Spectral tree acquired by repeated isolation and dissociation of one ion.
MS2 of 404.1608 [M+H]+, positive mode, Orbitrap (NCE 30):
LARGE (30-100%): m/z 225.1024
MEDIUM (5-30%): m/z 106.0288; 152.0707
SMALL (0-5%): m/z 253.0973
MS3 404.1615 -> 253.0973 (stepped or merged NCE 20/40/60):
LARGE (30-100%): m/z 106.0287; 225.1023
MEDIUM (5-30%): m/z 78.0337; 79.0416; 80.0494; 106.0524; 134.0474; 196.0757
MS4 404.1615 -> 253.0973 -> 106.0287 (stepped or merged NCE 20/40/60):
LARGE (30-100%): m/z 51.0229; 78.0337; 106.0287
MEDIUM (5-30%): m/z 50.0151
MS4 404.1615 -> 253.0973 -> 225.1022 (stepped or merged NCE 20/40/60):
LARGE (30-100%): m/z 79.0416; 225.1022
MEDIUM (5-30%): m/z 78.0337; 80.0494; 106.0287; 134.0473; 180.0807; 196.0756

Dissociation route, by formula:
C23H22N3O4+ -(C8H9NO2)-> C15H13N2O2+ -(C9H9NO)-> C6H4NO+
C23H22N3O4+ -(C8H9NO2)-> C15H13N2O2+ -(CO)-> C14H13N2O+
Question: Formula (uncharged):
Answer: C23H21N3O4
Question: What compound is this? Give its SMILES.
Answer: O=C(NC(Cc1ccccc1)C(=O)Nc1ccc2c(c1)OCCO2)c1cccnc1
